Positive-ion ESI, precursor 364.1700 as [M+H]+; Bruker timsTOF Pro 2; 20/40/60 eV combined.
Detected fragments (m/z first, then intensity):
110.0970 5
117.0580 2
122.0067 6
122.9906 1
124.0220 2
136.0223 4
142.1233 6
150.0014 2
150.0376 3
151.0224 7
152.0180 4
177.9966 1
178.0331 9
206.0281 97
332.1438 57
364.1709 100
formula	C18H25N3O3S
smiles	COCC1(CNC(=O)c2ccc3c(c2)NC(=O)CCS3)CCNCC1
